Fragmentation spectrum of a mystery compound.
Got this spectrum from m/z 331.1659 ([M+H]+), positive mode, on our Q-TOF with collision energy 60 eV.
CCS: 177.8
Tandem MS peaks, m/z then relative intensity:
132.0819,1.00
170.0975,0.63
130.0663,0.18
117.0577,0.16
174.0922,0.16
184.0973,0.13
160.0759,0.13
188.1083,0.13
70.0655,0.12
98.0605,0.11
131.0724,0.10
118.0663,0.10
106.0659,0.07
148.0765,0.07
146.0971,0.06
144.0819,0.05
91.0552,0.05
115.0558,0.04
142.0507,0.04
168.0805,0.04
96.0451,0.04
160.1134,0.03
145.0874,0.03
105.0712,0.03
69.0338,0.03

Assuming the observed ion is [M+H]+, M is 331.1659 - 1.0073 = 330.1586 Da.
Only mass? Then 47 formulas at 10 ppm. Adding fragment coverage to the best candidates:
C11H22N8O2S -0.1 ppm, 96%
C18H22N2O4 +2.0 ppm, 100%
C11H19FN8O3 +6.7 ppm, 100%
Tie-break: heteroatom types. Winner C18H22N2O4 (+2.0 ppm, RDBE 9); runner-up C11H19FN8O3 needs more element kinds.
Fragment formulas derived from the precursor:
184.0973 C9H14NO3+, loss of C9H9NO
174.0922 C11H12NO+, loss of C7H11NO3
170.0975 C12H12N+, loss of C6H11NO4
160.0759 C10H10NO+, loss of C8H13NO3
132.0819 C9H10N+, loss of C9H13NO4
130.0663 C9H8N+, loss of C9H15NO4
117.0577 C8H7N+, loss of C10H16NO4
Putative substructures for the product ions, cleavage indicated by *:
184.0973 *CCCC(=O)N1CCC(C(=O)O)C1
174.0922 *CCN1C(=O)CCc2ccccc21
160.0759 *CN1C(=O)CCc2ccccc21
Compound: O=C(O)C1CCN(C(=O)CCCN2C(=O)CCc3ccccc32)C1; Formula: C18H22N2O4
